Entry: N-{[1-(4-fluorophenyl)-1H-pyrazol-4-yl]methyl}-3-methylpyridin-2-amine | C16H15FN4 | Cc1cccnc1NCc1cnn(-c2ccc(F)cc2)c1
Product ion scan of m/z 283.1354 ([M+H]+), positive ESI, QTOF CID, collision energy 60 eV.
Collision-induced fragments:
175.067:9% [C10H8FN2+]
173.052:9% [C10H6FN2+]
158.041:5% [C10H5FN+]
155.062:8% [C10H7N2+]
148.057:36%
146.042:42% [C9H5FN+]
135.049:20%
128.051:14% [C9H6N+]
126.036:9% [C9H4N+]
122.041:38%
121.077:15% [C7H9N2+]
121.046:14%
108.038:7%
101.040:27%
95.030:100% [C6H4F+]
92.051:56% [C6H6N+]
75.024:19% [C6H3+]
74.016:7%
Collision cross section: 169.2
